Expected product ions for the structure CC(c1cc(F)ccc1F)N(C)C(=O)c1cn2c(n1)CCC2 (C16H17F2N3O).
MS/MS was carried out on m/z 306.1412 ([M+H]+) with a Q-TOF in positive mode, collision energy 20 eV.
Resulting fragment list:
LARGE [> 30 %]: 135.056 [C7H7N2O+] 166.098 [C8H12N3O+] | MEDIUM [5–30 %]: 141.052 [C8H7F2+] | SMALL [≤ 5 %]: 306.142 [C16H18F2N3O+]
